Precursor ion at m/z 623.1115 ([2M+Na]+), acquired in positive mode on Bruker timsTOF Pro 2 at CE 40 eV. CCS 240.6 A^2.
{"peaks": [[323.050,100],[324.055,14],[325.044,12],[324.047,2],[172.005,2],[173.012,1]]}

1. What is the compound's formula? C12H16N2O3S2
2. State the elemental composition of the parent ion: C24H32N4NaO6S4+
3. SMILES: CCC(CS(=O)(=O)Nc1nsc2ccccc12)OC
